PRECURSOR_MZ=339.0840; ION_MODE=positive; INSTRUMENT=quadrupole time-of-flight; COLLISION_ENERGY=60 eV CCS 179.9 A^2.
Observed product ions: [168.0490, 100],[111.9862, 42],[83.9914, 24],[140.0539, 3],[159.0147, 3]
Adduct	[M+H]+
Neutral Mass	338.0759
Formula	C15H18N2O3S2
Rdbe	8
Groups	amide; benzene ring; thiazole
Smiles	CC(C)(C)c1nc(C(=O)Nc2ccccc2S(C)(=O)=O)cs1
